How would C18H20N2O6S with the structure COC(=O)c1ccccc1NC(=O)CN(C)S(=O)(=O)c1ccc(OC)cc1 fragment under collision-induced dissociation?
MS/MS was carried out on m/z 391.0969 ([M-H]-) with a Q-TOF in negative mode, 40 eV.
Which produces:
strong (>30%): 107.0501 171.0119
medium (5-30%): 63.9621 200.0384
CCS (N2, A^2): 180.8
